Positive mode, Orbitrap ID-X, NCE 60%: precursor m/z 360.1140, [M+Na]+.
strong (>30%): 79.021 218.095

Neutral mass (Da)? 337.1249. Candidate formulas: C19H19N3OS (-0.3 ppm), C15H22ClF2NO3 (-2.5 ppm), C14H14F3N7 (-4.4 ppm); 28 CHNOPSFCl formulas within 5 ppm. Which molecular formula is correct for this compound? C19H19N3OS. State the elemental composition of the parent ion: C19H19N3NaOS+. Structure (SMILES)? CNC(=O)CSc1ncc(-c2ccccc2)n1-c1ccccc1C.
